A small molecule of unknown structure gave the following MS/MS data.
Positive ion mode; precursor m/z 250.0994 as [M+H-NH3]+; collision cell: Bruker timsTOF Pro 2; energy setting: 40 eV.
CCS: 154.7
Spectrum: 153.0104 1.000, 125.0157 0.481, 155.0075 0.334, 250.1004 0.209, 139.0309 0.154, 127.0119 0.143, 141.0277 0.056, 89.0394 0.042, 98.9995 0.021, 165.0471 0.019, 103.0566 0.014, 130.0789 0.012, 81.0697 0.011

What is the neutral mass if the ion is [M+H-NH3]+? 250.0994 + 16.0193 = 266.1187 Da.
With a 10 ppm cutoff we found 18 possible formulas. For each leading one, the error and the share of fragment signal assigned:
C14H19ClN2O +0.3 ppm, 76%
C13H19N2O2P +1.0 ppm, 76%
C12H15FN4O2 +2.9 ppm, 76%
C10H20FN2O3P -3.3 ppm, 38%
C7H16ClFN8 +6.1 ppm, 30%
Spectrum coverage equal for C14H19ClN2O and C13H19N2O2P. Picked C14H19ClN2O, +0.3 ppm, RDBE 6.
Identify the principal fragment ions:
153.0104 C8H6ClO+, loss of C6H11N
125.0157 C7H6Cl+, loss of C7H11NO; chlorobenzyl
89.0394 C7H5+, loss of C7H12ClNO
The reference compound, Cc1cc(C(=O)N2CCCCC2CN)ccc1Cl, has the formula C14H19ClN2O.
